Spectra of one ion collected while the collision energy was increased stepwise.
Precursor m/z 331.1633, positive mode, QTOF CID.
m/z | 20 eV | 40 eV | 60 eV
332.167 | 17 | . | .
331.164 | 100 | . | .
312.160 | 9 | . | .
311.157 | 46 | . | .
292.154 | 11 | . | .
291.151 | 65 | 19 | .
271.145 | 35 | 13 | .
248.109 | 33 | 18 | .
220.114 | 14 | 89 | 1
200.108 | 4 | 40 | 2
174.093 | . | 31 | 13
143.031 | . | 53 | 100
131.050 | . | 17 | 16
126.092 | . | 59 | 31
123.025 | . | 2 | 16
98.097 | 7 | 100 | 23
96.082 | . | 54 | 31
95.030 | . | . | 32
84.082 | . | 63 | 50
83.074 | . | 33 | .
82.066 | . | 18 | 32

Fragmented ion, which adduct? [M+H]+. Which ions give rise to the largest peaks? 311.157 C16H21F2N2O2+; 291.151 C16H20FN2O2+; 271.145 C16H19N2O2+; 248.109 C14H15FNO2+; 126.092 C7H12NO+; 98.097 C6H12N+; 96.082 C6H10N+; 84.082 C5H10N+. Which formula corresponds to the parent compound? C16H21F3N2O2. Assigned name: 1-{3-[(methylamino)methyl]pyrrolidin-1-yl}-2-[2-(trifluoromethyl)phenoxy]propan-1-one. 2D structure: CNCC1CCN(C(=O)C(C)Oc2ccccc2C(F)(F)F)C1.
